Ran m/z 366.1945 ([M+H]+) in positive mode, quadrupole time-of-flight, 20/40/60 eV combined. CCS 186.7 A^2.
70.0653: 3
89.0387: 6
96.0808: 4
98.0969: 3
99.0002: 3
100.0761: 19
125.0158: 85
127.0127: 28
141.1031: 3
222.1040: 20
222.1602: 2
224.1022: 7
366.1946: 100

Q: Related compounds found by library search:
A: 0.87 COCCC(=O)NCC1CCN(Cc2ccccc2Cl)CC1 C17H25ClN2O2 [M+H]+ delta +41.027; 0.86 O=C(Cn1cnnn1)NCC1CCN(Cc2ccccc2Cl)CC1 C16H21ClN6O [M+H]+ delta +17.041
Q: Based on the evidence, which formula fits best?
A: C19H28ClN3O2
Q: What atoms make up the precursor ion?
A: C19H29ClN3O2+
Q: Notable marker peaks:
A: 125.0158 = chlorobenzyl, 100.0761 = methylene-morpholinium
Q: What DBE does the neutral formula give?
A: 7
Q: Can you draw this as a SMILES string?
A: CN1CCOC(C(=O)NCC2CCN(Cc3ccccc3Cl)CC2)C1
Q: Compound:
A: N-({1-[(2-chlorophenyl)methyl]piperidin-4-yl}methyl)-4-methylmorpholine-2-carboxamide
